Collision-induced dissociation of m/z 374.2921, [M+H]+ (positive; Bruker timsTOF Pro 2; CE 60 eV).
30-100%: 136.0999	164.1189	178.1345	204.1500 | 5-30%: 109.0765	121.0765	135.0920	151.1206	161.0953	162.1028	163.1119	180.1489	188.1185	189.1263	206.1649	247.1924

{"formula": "C21H35N5O", "groups": "amide; tertiary amine; aniline nitrogen; piperidine; piperazine; pyrimidine", "smiles": "Cc1cc(N2CCN(C(C)C(=O)N3CCC(C)CC3)CC2)nc(C(C)C)n1"}
